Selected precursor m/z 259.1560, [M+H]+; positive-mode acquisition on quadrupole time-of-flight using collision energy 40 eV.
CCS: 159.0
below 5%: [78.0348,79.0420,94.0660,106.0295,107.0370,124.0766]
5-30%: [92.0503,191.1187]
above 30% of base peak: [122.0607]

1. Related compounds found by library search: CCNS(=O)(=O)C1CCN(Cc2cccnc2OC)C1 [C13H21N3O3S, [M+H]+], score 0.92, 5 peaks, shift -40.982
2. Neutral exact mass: 258.1481
3. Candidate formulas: C11H19FN4O2 (-1.9 ppm), C14H18N4O (+2.6 ppm), C14H26S2 (+4.4 ppm); 10 CHNOPSFCl formulas within 10 ppm
4. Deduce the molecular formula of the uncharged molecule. C14H18N4O
5. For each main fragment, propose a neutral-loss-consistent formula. 191.1187 C11H15N2O+; 122.0607 C7H8NO+; 92.0503 C6H6N+
6. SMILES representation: O(C)c1cncc(CN2CCCC2c2ncc[nH]2)c1
